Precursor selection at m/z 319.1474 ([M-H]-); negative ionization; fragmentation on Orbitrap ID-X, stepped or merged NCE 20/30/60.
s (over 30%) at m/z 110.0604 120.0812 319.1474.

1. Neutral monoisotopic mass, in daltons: 320.1558
2. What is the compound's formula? C17H24N2O2S
3. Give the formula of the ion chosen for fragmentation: C17H23N2O2S-
4. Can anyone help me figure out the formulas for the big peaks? 120.0812 C8H10N-, 110.0604 C6H8NO-
5. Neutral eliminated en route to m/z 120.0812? C9H13NO2S
6. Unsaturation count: 7
7. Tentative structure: c1c(C)cc(C)cc1NC(=S)N1CCCC(C(=O)OCC)C1
